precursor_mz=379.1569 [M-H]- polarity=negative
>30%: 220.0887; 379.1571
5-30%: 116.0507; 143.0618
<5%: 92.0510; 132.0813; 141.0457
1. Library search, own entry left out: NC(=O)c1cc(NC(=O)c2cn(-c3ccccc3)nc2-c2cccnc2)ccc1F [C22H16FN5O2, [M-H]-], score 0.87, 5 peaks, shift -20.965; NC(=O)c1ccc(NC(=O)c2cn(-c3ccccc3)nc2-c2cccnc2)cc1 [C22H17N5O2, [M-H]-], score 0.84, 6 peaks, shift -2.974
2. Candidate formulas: C13H25FN6O4S (-0.1 ppm), C24H20N4O (+1.2 ppm), C20H25FO6 (+1.7 ppm), C10H26F2N6O5S (-3.1 ppm), C21H26F2O2S (+5.3 ppm); 93 CHNOPSFCl formulas within 10 ppm
3. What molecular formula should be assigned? C24H20N4O
4. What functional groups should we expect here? amide, benzene ring, pyridine, pyrazole
5. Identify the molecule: N-(2,3-dihydro-1H-inden-5-yl)-1-phenyl-3-(pyridin-3-yl)-1H-pyrazole-4-carboxamide
6. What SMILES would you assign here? O=C(Nc1ccc2c(c1)CCC2)c1cn(-c2ccccc2)nc1-c1cccnc1
7. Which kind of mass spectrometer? Bruker timsTOF Pro 2
8. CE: stepped 20/40/60 eV
9. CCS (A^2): 205.8
